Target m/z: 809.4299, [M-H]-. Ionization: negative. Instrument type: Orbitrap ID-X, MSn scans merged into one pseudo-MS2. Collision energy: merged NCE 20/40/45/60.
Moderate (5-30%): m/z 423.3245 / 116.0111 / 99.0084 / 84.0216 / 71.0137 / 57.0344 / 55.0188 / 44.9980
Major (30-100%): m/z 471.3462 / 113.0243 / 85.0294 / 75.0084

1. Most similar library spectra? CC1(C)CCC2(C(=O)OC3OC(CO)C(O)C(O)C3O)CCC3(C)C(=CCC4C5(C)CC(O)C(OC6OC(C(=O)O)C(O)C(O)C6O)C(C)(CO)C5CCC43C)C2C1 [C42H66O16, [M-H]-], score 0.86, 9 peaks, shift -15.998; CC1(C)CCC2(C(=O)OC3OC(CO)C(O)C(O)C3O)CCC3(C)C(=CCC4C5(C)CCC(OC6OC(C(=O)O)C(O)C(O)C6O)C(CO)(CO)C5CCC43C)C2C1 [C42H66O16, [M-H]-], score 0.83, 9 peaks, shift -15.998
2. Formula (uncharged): C42H66O15
3. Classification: Terpene glycosides
4. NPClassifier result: Terpenoids / Triterpenoids
5. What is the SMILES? CC1(C)CCC2(C(=O)OC3OC(CO)C(O)C(O)C3O)CCC3(C)C(=CCC4C5(C)CC(O)C(OC6OC(C(=O)O)C(O)C(O)C6O)C(C)(C)C5CCC43C)C2C1
6. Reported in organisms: Galium rivale
